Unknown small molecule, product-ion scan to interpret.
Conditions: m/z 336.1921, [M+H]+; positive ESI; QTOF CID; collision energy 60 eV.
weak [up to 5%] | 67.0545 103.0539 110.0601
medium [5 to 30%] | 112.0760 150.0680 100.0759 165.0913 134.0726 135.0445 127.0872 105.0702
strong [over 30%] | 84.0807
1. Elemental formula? C17H25N3O4
2. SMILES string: COc1ccc(CCNC(=O)N2CCCC(C(N)=O)C2)cc1OC
